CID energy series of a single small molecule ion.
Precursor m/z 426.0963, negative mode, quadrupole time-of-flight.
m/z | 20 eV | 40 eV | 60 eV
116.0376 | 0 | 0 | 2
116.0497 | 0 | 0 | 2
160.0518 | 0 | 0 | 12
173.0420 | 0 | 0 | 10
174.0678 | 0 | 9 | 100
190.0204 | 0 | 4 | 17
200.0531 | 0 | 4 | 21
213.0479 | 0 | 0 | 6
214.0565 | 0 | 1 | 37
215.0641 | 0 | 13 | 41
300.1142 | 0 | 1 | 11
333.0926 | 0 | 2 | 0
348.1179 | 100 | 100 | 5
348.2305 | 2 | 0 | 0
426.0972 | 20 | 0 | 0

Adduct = [M-H]-
Fragments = 348.1179 C20H18N3OS-; 215.0641 C12H11N2S-; 190.0204 C9H6N2OS-
Formula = C21H21N3O3S2
Smiles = CN(c1ccccc1C(=O)Nc1nc(-c2ccc3c(c2)CCC3)cs1)S(C)(=O)=O
